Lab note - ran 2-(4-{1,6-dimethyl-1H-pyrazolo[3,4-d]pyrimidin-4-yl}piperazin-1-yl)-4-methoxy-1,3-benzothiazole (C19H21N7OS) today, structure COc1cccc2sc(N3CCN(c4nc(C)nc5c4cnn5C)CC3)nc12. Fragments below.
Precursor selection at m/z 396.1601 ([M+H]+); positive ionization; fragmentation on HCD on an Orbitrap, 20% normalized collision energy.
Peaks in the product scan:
190.1088:39[C9H12N5+] 207.0588:4[C10H11N2OS+] 216.1245:11[C11H14N5+] 233.0745:2[C12H13N2OS+] 396.1602:100[C19H22N7OS+]
